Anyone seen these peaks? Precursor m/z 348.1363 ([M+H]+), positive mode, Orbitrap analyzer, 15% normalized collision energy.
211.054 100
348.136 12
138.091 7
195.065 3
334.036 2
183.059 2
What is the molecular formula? C17H21N3O3S
Annotation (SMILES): CC(=O)c1cccc(S(=O)(=O)N2CCCC(c3ccn(C)n3)C2)c1
